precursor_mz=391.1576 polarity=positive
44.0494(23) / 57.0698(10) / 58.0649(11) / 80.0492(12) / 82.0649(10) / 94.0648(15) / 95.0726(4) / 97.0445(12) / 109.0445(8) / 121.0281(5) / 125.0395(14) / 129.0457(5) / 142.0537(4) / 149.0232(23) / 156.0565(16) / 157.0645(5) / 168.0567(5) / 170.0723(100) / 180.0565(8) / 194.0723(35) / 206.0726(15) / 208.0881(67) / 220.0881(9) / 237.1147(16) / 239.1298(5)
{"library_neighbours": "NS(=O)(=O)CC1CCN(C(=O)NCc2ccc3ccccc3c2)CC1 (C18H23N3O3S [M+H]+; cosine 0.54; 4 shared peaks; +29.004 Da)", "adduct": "[M+H]+", "formula": "C19H20F2N4O3", "groups": "amide, benzene ring, pyrrolidine, pyrimidine, aryl fluoride", "smiles": "Cc1nc(N2CC3CN(C(=O)COc4ccccc4F)CC3C2)[nH]c(=O)c1F", "instrument": "Orbitrap ID-X", "collision_energy": "NCE 60%"}
